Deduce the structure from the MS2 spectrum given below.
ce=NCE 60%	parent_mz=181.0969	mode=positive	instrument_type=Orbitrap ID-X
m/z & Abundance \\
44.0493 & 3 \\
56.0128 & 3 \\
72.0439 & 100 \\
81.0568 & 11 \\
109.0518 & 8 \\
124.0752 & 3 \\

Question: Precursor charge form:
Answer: [M]+
Question: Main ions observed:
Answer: 109.0518 C6H7NO+, 81.0568 C5H7N+, 72.0439 C3H6NO+
Question: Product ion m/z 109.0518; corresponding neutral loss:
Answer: C3H6NO
Question: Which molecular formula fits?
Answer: C9H13N2O2+
Question: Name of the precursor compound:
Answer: pyridostigmine
Question: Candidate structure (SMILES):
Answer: CN(C)C(=O)Oc1ccc[n+](C)c1
